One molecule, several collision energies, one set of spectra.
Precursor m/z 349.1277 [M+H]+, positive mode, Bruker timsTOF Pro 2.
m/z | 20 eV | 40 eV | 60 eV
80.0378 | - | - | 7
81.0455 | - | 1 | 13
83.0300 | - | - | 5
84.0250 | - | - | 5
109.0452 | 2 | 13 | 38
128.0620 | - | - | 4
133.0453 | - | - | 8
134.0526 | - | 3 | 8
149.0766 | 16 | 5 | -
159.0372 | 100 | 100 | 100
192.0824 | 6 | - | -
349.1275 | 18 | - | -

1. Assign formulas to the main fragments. 149.0766 C10H10F+, 109.0452 C7H6F+
2. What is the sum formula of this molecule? C17H15F3N4O
3. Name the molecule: 5-[5-(difluoromethyl)-1-methyl-1H-pyrazol-3-yl]-3-[1-(5-fluoro-2-methylphenyl)cyclopropyl]-1,2,4-oxadiazole
4. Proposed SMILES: Cc1ccc(F)cc1C1(c2noc(-c3cc(C(F)F)n(C)n3)n2)CC1
